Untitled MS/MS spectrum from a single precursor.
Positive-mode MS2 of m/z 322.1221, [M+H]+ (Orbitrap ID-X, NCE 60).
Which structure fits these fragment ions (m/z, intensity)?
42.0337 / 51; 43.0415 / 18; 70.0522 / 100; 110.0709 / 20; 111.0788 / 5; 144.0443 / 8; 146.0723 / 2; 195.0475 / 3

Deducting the [M+H]+ adduct from the precursor gives 322.1221 - 1.0073 = 321.1148 Da.
Even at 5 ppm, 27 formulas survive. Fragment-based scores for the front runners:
C15H19N3O3S +0.3 ppm, 100%
C13H13F2N7O -0.4 ppm, 100%
C15H17ClFN5 -2.6 ppm, 98%
C10H20ClN7OS +3.0 ppm, 96%
Candidates C15H19N3O3S and C13H13F2N7O explain the spectrum equally; C15H19N3O3S is correct (+0.3 ppm, RDBE 8).
The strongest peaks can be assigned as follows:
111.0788 C5H9N3+, loss of C10H11O3S
110.0709 C5H8N3+, loss of C10H12O3S
Observed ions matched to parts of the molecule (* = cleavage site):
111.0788 *Nc1c(C)n[nH]c1C
110.0709 *Nc1c(C)n[nH]c1C
In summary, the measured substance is O=S(=O)(Nc1c(C)n[nH]c1C)c1ccc2c(c1)CC(C)(C)O2, of composition C15H19N3O3S.
